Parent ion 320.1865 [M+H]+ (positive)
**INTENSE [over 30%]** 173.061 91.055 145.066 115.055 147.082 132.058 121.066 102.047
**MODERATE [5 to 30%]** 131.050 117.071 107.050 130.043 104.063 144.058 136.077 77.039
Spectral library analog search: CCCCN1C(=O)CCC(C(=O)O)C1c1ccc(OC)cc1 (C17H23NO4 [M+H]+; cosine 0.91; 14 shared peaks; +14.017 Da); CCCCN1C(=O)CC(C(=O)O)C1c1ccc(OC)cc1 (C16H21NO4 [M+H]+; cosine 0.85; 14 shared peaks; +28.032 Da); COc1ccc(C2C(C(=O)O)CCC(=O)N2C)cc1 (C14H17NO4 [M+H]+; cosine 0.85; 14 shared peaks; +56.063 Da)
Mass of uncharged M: 319.1784
State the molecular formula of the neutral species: C18H25NO4
Which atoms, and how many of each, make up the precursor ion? C18H26NO4+
Fragment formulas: 173.061 C11H9O2+; 147.082 C10H11O+; 145.066 C10H9O+; 115.055 C9H7+; 91.055 C7H7+
SMILES: COc1ccc(C2C(C(=O)O)CCC(=O)N2CC(C)(C)C)cc1
MS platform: Bruker timsTOF Pro 2
CE: 60 eV
Collision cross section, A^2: 177.4
